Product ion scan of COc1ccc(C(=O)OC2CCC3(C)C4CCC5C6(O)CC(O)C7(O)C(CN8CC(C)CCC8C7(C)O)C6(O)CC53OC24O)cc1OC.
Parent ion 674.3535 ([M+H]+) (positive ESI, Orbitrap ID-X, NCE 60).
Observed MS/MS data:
# INTENSE, above 30% of base peak
165.0548 [C9H9O3+]
# MODERATE, 5-30%
98.0963 [C6H12N+], 110.0963 [C7H12N+], 126.1276 [C8H16N+], 138.1277 [C9H16N+], 154.1228 [C9H16NO+], 162.1278 [C11H16N+], 164.1436 [C11H18N+], 188.1438 [C13H18N+], 208.1701 [C13H22NO+], 438.2665 [C27H36NO4+], 456.2768 [C27H38NO5+]
